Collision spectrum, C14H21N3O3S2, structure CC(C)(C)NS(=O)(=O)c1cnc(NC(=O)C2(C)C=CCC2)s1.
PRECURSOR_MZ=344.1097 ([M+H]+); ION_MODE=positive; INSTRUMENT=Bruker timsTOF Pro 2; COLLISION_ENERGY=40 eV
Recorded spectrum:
mz,intensity,formula
236.053,23,C7H14N3O2S2+
205.970,26,C4H4N3O3S2+
179.990,892,
100.009,22,
81.071,999,C6H9+
79.055,181,C6H7+
77.039,27,C6H5+
CCS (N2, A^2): 185.2
